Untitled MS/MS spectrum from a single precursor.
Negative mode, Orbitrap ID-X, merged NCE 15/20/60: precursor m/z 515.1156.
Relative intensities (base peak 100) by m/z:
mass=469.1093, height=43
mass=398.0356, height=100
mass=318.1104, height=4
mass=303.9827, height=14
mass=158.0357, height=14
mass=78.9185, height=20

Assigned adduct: [M+HCOO]-. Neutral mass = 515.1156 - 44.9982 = 470.1174 Da.
Allowing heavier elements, C20H23BrN8O fits at -0.9 ppm (RDBE 13).
Diagnostic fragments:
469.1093 C20H22BrN8O-, loss of formic acid from the adduct (CH2O2)
398.0356 C16H13BrN7O-, loss of C5H11NO2
318.1104 C16H12N7O-, loss of C5H12BrNO2
303.9827 C11H7BrN5O-, loss of C10H17N3O2
78.9185 Br-, loss of C21H24N8O3; bromide
Product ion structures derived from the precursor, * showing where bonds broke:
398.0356 *C(=O)Nc1cccc(Nc2ncc(Br)c(NCCc3cnc[nH]3)n2)c1
318.1104 *C(=O)Nc1cccc(Nc2ncc(*)c(NCCc3cnc[nH]3)n2)c1
303.9827 *Nc1nc(Nc2cccc(NC(*)=O)c2)ncc1Br
Structural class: N-phenylureas
The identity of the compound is O=C(Nc1cccc(Nc2ncc(Br)c(NCCc3cnc[nH]3)n2)c1)N1CCCC1, formula C20H23BrN8O.
